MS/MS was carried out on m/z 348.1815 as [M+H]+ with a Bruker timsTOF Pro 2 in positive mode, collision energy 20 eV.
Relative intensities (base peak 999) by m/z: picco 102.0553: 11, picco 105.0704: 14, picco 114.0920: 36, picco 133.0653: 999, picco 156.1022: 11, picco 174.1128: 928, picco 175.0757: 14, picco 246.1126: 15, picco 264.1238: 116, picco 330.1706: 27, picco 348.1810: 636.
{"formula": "C19H25NO5", "groups": "carboxylic acid, amide, benzene ring", "smiles": "O=C(O)CCN(C(=O)CC1OCCc2ccccc21)C1CCOCC1"}
